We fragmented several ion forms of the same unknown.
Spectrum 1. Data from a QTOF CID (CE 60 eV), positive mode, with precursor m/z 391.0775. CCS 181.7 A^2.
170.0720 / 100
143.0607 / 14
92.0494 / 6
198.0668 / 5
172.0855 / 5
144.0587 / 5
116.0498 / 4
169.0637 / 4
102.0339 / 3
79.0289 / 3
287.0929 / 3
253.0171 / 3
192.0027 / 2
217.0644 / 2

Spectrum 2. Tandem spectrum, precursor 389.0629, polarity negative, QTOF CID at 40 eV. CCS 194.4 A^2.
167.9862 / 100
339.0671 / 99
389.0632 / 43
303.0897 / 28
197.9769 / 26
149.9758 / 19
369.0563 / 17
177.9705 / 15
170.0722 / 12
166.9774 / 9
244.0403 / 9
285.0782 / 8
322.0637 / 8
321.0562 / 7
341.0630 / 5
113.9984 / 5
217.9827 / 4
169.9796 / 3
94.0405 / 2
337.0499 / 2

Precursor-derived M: 390.0702 from 391.0775 as [M+H]+, 390.0702 from 389.0629 as [M-H]-.
What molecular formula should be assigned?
C18H13ClF2N4O2
Assign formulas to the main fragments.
from the [M-H]- precursor, 369.0563 C18H11ClFN4O2-, 339.0671 C17H12ClN4O2-, 303.0897 C17H11N4O2-, 197.9769 C8H2ClFNO2-, 167.9862 C7H3ClNO2-
Annotation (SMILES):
O=C(Nc1ccc(Cl)c(OC(F)F)c1)c1cccc(Nc2ncccn2)c1
